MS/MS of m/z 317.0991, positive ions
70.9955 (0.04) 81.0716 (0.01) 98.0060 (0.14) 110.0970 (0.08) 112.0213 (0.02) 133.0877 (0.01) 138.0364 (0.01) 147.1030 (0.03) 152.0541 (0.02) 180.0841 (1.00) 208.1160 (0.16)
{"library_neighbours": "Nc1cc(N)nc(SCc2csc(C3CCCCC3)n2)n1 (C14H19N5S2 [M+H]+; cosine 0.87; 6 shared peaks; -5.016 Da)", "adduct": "[M+H]+", "formula": "C13H20N2O3S2", "fragments": "180.0841 C10H14NS+; 98.0060 C4H4NS+", "rdbe": "5", "smiles": "CC(C(N)=O)S(=O)(=O)Cc1csc(C2CCCCC2)n1", "instrument": "Bruker timsTOF Pro 2", "collision_energy": "40 eV", "ccs": "168.6"}
